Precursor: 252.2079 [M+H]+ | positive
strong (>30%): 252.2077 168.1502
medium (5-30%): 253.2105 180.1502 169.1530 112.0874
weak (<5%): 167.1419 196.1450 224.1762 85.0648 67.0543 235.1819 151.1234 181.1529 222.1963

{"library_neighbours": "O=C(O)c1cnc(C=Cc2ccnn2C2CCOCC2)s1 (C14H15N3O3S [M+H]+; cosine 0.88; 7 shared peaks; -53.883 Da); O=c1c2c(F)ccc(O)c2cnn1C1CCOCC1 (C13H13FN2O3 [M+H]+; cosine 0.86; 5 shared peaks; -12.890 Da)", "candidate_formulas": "C11H26FN3O2 (-1.1 ppm), C14H25N3O (+3.4 ppm), C7H22FN9 (+9.6 ppm)", "formula": "C14H25N3O", "fragments": "224.1762 C12H22N3O+; 196.1450 C10H18N3O+; 180.1502 C10H18N3+; 168.1502 C9H18N3+; 112.0874 C5H10N3+", "name": "5-ethyl-1-(2-methylpropyl)-N-(oxan-4-yl)-1H-pyrazol-4-amine", "smiles": "CCc1c(NC2CCOCC2)cnn1CC(C)C", "instrument": "Bruker timsTOF Pro 2", "collision_energy": "20 eV", "ccs": "163.1"}
